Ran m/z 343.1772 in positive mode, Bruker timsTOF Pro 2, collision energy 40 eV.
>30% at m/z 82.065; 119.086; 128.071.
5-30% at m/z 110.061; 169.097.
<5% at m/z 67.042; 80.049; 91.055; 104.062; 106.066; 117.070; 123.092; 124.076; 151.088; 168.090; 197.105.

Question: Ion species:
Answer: [M+H]+
Question: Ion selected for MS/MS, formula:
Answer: C18H23N4O3+
Question: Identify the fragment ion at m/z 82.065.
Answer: C5H8N+
Question: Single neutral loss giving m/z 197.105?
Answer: C10H10O
Question: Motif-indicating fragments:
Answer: 91.055 = benzyl/tropylium
Question: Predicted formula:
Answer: C18H22N4O3
Question: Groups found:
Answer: carboxylic acid, amide, benzene ring
Question: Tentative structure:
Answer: c1ccc(CC)cc1CC(=O)NC1CC(C(=O)O)CC1n1ccnn1
